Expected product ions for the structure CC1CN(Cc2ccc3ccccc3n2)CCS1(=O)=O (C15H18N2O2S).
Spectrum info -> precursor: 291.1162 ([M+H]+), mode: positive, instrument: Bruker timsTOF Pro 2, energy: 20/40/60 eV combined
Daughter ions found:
m/z 89.039 3; 115.055 42; 116.051 17; 130.066 12 (C9H8N+); 140.050 15 (C10H6N+); 142.066 79 (C10H8N+); 162.059 7 (C6H12NO2S+); 291.117 100 (C15H19N2O2S+).
Collision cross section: 163.4
